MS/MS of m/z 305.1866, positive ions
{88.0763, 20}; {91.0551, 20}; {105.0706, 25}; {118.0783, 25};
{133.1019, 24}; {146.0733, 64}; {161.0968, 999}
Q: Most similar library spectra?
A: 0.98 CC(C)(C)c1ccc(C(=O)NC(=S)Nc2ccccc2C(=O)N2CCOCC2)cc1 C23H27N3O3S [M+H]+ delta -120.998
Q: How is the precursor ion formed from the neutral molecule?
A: [M+H-CH3OH]+
Q: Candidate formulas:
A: C18H34ClFS (+0.5 ppm), C18H28N2O4 (+1.9 ppm), C16H33FN2S2 (-4.1 ppm), C16H25FN6O (-5.5 ppm); 24 CHNOPSFCl formulas within 10 ppm
Q: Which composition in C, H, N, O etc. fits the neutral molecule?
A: C18H28N2O4
Q: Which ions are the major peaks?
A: 161.0968 C11H13O+, 146.0733 C10H10O+
Q: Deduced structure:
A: COC(OC)C(C)NC(=O)CNC(=O)c1ccc(C(C)(C)C)cc1
Q: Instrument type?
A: Bruker timsTOF Pro 2
Q: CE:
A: 40 eV
Q: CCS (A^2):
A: 182.8
